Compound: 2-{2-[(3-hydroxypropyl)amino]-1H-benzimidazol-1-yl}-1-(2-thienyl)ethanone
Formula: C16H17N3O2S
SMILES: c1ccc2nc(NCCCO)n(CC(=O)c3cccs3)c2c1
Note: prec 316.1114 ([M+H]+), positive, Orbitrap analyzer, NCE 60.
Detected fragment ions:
(97.010 0.52) [C5H5S+] (119.060 0.51) [C7H7N2+]
(133.063 0.29) [C7H7N3+] (146.071 1.00) [C8H8N3+]
(147.079 0.68) [C8H9N3+] (158.071 0.33) [C9H8N3+]
(174.103 0.91) [C10H12N3+] (186.103 0.36) [C11H12N3+]
